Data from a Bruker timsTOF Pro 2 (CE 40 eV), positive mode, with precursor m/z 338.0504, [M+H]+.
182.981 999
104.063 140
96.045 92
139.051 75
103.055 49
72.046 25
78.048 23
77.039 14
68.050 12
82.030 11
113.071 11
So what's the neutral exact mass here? 337.0426
Neutral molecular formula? C14H16BrN3O2
Which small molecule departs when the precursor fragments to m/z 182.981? C6H9N3O2
Propose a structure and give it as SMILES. Cc1cc(CNC(=O)NCc2cccc(C)c2Br)on1
